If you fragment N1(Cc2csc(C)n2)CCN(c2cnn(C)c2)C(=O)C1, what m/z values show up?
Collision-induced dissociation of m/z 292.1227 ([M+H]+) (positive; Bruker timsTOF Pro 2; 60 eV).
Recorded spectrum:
```text
70.9958 ; intensité 0.760
83.0609 ; intensité 0.181
95.0606 ; intensité 0.135
96.0560 ; intensité 0.117
108.0552 ; intensité 0.169
112.0216 ; intensité 1.000
123.0785 ; intensité 0.127
124.0870 ; intensité 0.131
```
CCS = 169.8
